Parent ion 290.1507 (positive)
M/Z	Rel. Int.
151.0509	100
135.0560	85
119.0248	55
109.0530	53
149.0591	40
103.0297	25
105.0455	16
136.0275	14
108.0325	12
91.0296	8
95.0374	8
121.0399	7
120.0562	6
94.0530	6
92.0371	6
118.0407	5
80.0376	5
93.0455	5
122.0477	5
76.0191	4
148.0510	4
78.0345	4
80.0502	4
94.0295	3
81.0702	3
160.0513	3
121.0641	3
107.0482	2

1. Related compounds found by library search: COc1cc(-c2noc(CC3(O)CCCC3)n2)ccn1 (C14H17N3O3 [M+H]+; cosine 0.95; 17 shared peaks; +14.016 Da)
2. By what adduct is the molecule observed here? [M+H]+
3. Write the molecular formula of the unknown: C15H19N3O3
4. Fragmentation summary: 151.0509 C7H7N2O2+; 136.0275 C6H4N2O2+; 135.0560 C7H7N2O+; 119.0248 C6H3N2O+; 109.0530 C6H7NO+; 108.0325 C5H4N2O+; 105.0455 C6H5N2+; 91.0296 C5H3N2+
5. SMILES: COc1cc(-c2noc(CC3(O)CCCCC3)n2)ccn1
6. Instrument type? Bruker timsTOF Pro 2
7. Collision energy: 60 eV
8. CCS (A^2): 173.3
